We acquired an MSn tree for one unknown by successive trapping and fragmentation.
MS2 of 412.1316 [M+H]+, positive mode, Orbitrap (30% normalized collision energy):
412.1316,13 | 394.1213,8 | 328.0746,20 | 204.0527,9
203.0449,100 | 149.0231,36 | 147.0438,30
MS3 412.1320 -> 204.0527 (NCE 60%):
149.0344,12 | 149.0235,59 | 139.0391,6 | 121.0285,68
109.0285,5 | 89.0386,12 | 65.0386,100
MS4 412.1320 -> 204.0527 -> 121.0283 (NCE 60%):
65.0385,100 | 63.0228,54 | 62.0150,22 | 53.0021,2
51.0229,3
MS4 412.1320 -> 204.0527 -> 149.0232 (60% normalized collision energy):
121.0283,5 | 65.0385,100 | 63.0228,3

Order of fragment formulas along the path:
C21H22N3O4S+ -(C11H14NOS)-> C10H8N2O3+ -(C3H3N2O)-> C7H5O2+
1. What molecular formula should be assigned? C21H21N3O4S
2. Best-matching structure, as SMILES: CCCCC(=O)Nc1ccc(SCc2nnc(-c3ccc4c(c3)OCO4)o2)cc1
3. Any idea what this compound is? N-[4-({[5-(2H-1,3-BENZODIOXOL-5-YL)-1,3,4-OXADIAZOL-2-YL]METHYL}SULFANYL)PHENYL]PENTANAMIDE
